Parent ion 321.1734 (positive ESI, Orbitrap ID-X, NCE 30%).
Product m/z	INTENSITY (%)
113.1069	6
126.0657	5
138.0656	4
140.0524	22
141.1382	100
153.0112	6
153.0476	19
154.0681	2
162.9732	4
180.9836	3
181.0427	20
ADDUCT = [M+H]+
NEUTRAL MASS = 320.1671
FRAGMENTS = 181.0427 C8H9N2OS+; 153.0476 C7H9N2S+; 153.0112 C6H5N2OS+; 141.1382 C8H17N2+; 113.1069 C6H13N2+
FORMULA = C16H24N4OS
RDBE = 7
SMILES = Cc1nsc(NC2CC2)c1C(=O)N1CCC(N2CCCC2)C1
